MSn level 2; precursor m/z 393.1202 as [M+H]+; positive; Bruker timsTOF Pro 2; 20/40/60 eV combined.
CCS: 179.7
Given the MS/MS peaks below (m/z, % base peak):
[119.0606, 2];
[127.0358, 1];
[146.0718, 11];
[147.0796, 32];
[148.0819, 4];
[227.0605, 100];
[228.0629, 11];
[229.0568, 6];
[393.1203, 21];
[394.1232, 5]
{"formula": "C18H18F2N4O2S", "smiles": "Cc1nn(C)c2ncc(S(=O)(=O)NC3(c4ccc(F)cc4F)CCC3)cc12"}
